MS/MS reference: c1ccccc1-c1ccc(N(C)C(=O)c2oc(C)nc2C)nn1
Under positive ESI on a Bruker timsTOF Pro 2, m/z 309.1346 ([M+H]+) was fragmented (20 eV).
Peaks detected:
dominant (> 30 %): 309.1350, 137.0716
intermediate (5–30 %): 267.1250, 124.0400, 96.0455
minor (≤ 5 %): 250.0981, 226.0978, 212.0826, 186.1030
